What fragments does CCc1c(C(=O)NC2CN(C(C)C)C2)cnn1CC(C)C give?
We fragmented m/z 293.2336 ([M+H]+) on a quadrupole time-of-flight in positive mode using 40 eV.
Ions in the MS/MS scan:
strong (>30%): 123.056 179.118
medium (5-30%): 72.081 116.107 122.072 148.087 178.134 204.150 234.161
weak (<5%): 74.060 95.061 150.103
Ion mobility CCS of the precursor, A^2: 176.8
